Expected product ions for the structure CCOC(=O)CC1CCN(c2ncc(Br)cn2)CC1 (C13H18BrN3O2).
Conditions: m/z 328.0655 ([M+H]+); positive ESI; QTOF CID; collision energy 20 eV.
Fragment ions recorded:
m/z  I  Ion
83.050  0.06  C5H7O+
185.967  0.02  C5H5BrN3+
237.998  0.48  C9H9BrN3+
282.024  0.51  C11H13BrN3O+
328.066  1.00  C13H19BrN3O2+
Ion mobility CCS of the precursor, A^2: 171.5
